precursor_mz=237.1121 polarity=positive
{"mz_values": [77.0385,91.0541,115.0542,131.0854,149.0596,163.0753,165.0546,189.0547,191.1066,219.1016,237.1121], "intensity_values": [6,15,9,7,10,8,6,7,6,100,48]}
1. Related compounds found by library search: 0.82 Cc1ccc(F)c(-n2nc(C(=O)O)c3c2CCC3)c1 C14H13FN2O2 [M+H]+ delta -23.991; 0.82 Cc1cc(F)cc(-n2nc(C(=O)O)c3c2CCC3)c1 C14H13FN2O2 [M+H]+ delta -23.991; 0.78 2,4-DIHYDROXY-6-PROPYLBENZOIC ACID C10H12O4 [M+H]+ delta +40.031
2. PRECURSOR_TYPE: [M+H-H2O]+
3. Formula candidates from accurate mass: C13H18O5 (-0.1 ppm), C7H11FN10 (+0.7 ppm), C10H19FO6 (-4.6 ppm); 8 CHNOPSFCl formulas within 5 ppm
4. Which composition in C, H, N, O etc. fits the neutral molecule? C13H18O5
5. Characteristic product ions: 91.0541 = benzyl/tropylium; 77.0385 = phenyl
6. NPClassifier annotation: Polyketides > Phloroglucinols
7. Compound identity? Phomalone
8. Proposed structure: c1(O)cc(OC)c(C(=O)CCC)c(O)c1CCO
9. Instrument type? Orbitrap ID-X, MSn scans merged into one pseudo-MS2
10. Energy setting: stepped or merged NCE 20/30/40/60
